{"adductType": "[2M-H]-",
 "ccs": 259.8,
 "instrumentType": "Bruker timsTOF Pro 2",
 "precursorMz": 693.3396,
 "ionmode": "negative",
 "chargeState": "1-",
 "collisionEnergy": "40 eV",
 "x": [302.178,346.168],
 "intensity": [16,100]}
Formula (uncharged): C19H25NO5
Structural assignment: CC(C)(C)CN1C(=O)CCC(C(=O)O)C1c1cccc2c1OCCO2
